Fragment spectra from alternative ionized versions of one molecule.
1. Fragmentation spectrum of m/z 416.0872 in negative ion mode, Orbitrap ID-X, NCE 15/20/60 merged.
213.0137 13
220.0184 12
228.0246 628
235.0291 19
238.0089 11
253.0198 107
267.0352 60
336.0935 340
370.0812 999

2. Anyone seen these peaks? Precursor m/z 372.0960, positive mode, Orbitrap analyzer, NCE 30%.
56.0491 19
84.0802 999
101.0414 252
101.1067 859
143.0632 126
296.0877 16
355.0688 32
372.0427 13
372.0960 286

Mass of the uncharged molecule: 371.0890 from 416.0872 as [M+HCOO]-; 371.0887 from 372.0960 as [M+H]+.
Formula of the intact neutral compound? C14H15F6N3S. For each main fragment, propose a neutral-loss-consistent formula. from the [M+HCOO]- precursor, 370.0812 C14H14F6N3S-. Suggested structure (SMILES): FC(F)(F)c1cc(NC(=S)NCC2CCCN2)cc(C(F)(F)F)c1.
